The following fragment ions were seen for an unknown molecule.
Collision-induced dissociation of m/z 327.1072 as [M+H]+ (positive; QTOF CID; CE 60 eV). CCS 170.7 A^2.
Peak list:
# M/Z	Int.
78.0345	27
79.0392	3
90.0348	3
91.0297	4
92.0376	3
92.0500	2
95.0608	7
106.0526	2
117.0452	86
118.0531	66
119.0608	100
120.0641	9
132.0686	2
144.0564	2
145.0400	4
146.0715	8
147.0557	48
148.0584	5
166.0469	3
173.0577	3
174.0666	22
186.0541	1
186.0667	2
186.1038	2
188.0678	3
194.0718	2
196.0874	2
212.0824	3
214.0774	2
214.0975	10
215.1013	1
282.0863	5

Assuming [M+H]+, what neutral mass results? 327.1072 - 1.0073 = 326.0999 Da.
formula_candidates=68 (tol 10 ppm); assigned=C14H13F3N4O2; error=+2.6 ppm; rdbe=9
Formulas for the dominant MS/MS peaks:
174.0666 C9H8N3O+, loss of C5H6F3NO
147.0557 C8H7N2O+, loss of C6H7F3N2O
119.0608 C7H7N2+, loss of C7H7F3N2O2
118.0531 C7H6N2+, loss of C7H8F3N2O2
117.0452 C7H5N2+, loss of C7H9F3N2O2
Each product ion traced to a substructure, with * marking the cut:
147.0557 *C(=O)c1ccc2nccn2c1
119.0608 *c1ccc2nccn2c1
118.0531 *c1ccc2nccn2c1
117.0452 *c1ccc2nccn2c1
We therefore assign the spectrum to NC(=O)C1CN(C(=O)c2ccc3nccn3c2)CC1C(F)(F)F, a compound of formula C14H13F3N4O2.
